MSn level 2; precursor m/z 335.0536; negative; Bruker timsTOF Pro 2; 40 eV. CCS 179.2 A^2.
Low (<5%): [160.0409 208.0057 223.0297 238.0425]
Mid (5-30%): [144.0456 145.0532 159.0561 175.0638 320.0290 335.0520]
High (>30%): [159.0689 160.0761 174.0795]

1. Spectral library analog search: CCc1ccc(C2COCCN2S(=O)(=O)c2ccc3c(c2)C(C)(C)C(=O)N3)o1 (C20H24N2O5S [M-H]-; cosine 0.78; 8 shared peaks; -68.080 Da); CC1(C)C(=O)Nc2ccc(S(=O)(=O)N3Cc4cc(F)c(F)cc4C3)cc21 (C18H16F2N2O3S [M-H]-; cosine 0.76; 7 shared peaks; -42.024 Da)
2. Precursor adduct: [M-H]-
3. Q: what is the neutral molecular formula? C15H16N2O3S2
4. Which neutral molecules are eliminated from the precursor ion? CH3 (a methyl radical) to 320.0290
5. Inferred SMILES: CC1(C)C(=O)Nc2ccc(S(=O)(=O)NCc3cccs3)cc21
